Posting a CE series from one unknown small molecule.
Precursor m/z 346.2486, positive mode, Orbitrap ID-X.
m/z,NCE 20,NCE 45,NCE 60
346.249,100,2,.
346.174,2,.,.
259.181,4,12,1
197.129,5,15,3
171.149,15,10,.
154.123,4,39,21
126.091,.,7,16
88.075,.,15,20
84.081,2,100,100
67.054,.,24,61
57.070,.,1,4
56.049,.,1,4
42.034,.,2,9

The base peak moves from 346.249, C20H32N3O2+, at the lowest energy to 84.081, C5H10N+, at the highest.
Question: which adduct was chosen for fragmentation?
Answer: [M+H]+
Question: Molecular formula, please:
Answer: C20H31N3O2
Question: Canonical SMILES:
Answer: CC(C)(C)c1ccc(NC(=O)NCC2(N3CCOCC3)CCC2)cc1
